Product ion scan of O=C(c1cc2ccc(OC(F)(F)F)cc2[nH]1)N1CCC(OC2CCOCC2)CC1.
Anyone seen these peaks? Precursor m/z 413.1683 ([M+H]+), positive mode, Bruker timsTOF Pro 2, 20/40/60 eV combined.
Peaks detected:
S (30-100%):
214.0480 / 228.0272 / 311.1003 / 413.1695
M (5-30%):
84.0811 / 110.0611 / 119.0864 / 173.0218 / 186.1495 / 200.0324 / 329.1117 / 341.1109
